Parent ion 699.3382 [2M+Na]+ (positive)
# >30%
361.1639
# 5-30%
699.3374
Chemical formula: C19H22N4O2. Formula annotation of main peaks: 361.1639 C19H22N4NaO2+. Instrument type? Bruker timsTOF Pro 2. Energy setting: 20 eV. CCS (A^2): 253.2.
